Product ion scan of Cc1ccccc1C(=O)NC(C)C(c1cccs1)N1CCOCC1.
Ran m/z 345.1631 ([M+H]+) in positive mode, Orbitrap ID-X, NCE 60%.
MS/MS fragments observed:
Product m/z	INTENSITY
91.054	19
109.064	6
119.049	100
